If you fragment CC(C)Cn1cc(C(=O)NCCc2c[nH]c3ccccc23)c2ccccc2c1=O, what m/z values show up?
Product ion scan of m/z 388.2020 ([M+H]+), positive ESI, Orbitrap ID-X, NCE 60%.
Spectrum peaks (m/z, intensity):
57.0696 4 C4H9+
144.0440 8 C9H6NO+
144.0803 11 C10H10N+
162.0546 4
172.0388 100 C10H6NO2+
228.1016 3 C14H14NO2+
